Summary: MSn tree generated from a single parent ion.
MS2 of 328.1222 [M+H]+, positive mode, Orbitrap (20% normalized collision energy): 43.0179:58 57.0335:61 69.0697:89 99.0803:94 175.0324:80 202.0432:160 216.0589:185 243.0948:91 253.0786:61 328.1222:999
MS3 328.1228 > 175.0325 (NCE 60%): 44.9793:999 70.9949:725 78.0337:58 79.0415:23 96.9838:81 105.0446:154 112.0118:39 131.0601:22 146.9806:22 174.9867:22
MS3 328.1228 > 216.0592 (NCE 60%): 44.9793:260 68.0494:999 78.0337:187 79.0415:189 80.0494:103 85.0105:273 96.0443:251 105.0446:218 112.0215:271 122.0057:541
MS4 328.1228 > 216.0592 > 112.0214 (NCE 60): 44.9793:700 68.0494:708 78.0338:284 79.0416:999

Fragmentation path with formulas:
C16H18N5OS+ -(C5H8N2O)-> C11H10N3S+
- Which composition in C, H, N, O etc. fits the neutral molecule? C16H17N5OS
- Please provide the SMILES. CCC1(Cn2cc(-c3csc(-c4ccccn4)n3)nn2)COC1
